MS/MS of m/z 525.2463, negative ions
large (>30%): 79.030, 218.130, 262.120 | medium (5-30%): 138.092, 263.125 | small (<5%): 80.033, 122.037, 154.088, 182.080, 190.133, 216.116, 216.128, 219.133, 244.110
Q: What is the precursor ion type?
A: [2M-H]-
Q: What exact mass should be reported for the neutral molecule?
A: 263.1270
Q: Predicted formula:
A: C13H17N3O3
Q: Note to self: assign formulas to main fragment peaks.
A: 262.120 C13H16N3O3-; 244.110 C13H14N3O2-; 218.130 C12H16N3O-; 138.092 C8H12NO-; 79.030 C4H3N2-
Q: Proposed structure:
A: O=C(O)CCC1CCCCN1C(=O)c1ccnnc1
Q: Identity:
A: 3-[1-(pyridazine-4-carbonyl)piperidin-2-yl]propanoic acid
Q: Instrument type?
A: Bruker timsTOF Pro 2
Q: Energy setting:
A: 60 eV
Q: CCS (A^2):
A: 220.5
